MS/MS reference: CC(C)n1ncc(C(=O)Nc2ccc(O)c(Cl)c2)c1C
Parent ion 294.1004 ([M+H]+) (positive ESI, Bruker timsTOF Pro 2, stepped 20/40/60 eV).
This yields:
Minor:
82.0289 / 125.1080 / 166.0059
Intermediate:
83.0606 / 142.0060 / 194.0011
Dominant:
109.0400 / 151.0872 / 252.0543 / 294.1012
Ion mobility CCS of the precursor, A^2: 171.4
